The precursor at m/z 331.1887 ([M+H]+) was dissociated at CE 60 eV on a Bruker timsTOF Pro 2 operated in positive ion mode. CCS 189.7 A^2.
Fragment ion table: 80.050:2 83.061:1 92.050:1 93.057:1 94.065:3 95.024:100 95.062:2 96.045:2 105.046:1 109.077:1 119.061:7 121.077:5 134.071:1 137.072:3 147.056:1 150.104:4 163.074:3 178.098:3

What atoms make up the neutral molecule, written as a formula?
C16H22N6O2
Annotation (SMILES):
CC(C)n1cc(C(=O)NC2CC(=O)N(C)C2c2ccnn2C)cn1
